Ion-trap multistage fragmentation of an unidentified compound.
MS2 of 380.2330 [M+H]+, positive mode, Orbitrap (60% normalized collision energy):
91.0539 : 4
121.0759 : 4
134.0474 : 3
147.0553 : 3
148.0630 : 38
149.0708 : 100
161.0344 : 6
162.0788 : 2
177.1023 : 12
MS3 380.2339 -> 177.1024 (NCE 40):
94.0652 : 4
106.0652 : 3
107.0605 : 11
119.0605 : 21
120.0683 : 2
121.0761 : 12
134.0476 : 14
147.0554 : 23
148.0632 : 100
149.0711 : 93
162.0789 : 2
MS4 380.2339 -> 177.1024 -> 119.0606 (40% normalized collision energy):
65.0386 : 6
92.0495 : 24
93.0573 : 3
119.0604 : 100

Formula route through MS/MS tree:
C23H30N3O2+ -(C13H17NO)-> C10H13N2O+ -(C3H6O)-> C7H7N2+
{"formula": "C23H29N3O2", "smiles": "CCN(C)c1ccccc1NC(=O)N1CC2(CCOCC2)C1c1ccccc1"}
